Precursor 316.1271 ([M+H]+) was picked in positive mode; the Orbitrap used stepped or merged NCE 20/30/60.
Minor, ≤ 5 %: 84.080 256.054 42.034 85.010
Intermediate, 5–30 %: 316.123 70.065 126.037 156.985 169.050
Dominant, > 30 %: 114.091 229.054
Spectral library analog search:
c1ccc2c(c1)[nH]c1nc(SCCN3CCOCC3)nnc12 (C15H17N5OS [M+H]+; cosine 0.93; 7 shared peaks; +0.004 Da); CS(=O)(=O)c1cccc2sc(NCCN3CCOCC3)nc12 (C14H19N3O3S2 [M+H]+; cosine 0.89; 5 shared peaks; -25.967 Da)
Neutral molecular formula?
C14H16F3N3O2
Please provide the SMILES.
O=C(CNC(=O)c1cccc(C(F)(F)F)c1)NC1CCNC1
